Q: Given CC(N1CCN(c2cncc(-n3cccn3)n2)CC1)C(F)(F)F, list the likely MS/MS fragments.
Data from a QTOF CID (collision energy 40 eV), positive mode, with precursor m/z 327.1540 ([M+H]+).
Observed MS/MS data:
Less abundant:
107.061	108.060	140.068 [C5H9F3N+]	150.091	161.083 [C8H9N4+]	164.068 [C7H9F3N+]	174.083	230.128	232.106
Abundant:
93.045	120.057 [C6H6N3+]	134.072 [C7H8N3+]	135.071	147.067 [C7H7N4+]	152.069 [C6H9F3N+]	162.091 [C8H10N4+]	179.080 [C7H10F3N2+]	188.094 [C9H10N5+]	259.117 [C11H14F3N4+]	327.155 [C14H18F3N6+]
Collision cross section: 176.2
